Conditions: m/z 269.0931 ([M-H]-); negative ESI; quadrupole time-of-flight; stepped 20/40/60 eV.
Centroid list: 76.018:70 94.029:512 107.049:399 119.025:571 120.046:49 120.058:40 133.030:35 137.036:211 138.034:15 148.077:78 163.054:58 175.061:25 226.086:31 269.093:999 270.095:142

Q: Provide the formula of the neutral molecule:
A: C15H14N2O3
Q: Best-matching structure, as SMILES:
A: O=C(NC1COc2ccccc2C1)c1ccc(O)nc1
